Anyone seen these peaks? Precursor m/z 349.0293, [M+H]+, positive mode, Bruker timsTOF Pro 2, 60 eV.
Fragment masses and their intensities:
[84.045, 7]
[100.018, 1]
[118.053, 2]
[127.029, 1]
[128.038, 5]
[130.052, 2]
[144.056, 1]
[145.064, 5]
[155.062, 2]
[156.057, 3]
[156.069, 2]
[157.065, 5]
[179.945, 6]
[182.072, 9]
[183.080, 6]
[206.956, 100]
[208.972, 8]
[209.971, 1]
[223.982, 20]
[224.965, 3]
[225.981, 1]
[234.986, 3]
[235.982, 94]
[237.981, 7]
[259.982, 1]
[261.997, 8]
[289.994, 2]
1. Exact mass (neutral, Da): 348.0222
2. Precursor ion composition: C14H14BrN4O2+
3. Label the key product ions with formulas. 235.982 C9H7BrN3+, 223.982 C8H7BrN3+, 206.956 C8H4BrN2+
4. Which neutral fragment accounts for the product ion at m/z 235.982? C5H7NO2
5. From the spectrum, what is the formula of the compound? C14H13BrN4O2
6. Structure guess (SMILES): CC(=O)N1CC(C(=O)Nc2ccc3cc(Br)cnc3n2)C1
